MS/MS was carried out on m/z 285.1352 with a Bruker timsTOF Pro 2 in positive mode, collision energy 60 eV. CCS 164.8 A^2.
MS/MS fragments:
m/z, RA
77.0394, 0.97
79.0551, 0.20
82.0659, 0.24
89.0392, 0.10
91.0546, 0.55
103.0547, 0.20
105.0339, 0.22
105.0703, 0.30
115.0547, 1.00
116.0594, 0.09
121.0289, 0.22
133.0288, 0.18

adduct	[M+H]+
formula	C15H16N4O2
groups	amide, benzene ring
name	1-[1-(2-cyclopropoxybenzoyl)azetidin-3-yl]-1H-1,2,3-triazole
smiles	O=C(c1ccccc1OC1CC1)N1CC(n2ccnn2)C1
